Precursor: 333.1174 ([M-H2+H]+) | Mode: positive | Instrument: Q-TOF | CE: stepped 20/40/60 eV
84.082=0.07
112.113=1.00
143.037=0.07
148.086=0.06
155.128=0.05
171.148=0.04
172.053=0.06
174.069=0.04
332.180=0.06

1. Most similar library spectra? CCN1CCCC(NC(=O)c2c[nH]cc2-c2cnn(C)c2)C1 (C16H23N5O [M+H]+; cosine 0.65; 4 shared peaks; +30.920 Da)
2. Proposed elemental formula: C16H19FN4OS
3. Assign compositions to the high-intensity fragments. 112.113 C7H14N+; 84.082 C5H10N+
4. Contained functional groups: amide; tertiary amine; benzene ring; aryl fluoride
5. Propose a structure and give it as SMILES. N(C(=O)c1nnc(CN2CCCCCC2)s1)c1ccc(F)cc1
